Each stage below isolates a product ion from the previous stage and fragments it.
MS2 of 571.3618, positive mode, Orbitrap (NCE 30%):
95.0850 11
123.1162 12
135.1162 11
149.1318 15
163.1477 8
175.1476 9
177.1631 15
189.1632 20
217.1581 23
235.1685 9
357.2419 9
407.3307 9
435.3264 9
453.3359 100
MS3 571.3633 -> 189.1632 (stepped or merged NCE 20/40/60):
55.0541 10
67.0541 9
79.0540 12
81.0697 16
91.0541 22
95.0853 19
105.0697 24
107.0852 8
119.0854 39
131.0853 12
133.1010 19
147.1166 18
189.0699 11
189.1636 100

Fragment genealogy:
C34H51O7+ -(C20H30O7)-> C14H21+
1. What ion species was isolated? [M+H]+
2. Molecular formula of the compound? C34H50O7
3. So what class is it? Prenol lipids / Triterpenoids
4. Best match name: carbenoxolone
5. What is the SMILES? CC1(C(=O)O)CCC2(C)CCC3(C)C(=CC(=O)C4C5(C)CCC(OC(=O)CCC(=O)O)C(C)(C)C5CCC43C)C2C1
